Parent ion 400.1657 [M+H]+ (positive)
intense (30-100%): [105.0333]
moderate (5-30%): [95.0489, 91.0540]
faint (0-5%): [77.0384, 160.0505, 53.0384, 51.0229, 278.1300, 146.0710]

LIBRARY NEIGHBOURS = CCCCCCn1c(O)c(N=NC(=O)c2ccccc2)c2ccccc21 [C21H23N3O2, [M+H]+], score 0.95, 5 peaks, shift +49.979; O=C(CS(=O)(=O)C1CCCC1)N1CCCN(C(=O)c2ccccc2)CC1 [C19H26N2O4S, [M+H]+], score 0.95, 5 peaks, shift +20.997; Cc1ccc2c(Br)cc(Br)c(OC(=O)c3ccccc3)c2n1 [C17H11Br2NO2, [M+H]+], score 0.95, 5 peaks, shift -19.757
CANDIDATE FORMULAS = C24H21N3O3 (+0.3 ppm), C14H27F2N5O2S2 (+2.5 ppm), C21H28ClF2NS (-3.7 ppm), C9H19F6N9O2 (+4.6 ppm), C18H32Cl2FNOS (+4.6 ppm); 58 CHNOPSFCl formulas within 5 ppm
FORMULA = C24H21N3O3
CLASS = Benzimidazoles
SMILES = O=C(O)c1ccc2c(c1)nc(NC(=O)c1ccccc1)n2CCCc1ccccc1
INSTRUMENT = Orbitrap ID-X
COLLISION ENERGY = 60% (normalized)
